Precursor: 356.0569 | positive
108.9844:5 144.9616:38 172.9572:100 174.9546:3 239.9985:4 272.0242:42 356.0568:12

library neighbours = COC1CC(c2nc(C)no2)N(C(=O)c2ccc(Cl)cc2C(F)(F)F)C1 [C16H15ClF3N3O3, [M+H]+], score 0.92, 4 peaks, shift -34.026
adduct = [M+H]+
formula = C15H15Cl2N3O3
fragments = 272.0242 C12H12Cl2NO2+; 239.9985 C11H8Cl2NO+; 172.9572 C7H3Cl2O+; 144.9616 C6H3Cl2+; 108.9844 C6H2Cl+
smiles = COC1CC(c2nc(C)no2)N(C(=O)c2cc(Cl)cc(Cl)c2)C1
instrument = Bruker timsTOF Pro 2
collision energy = 20/40/60 eV combined
ccs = 180.0
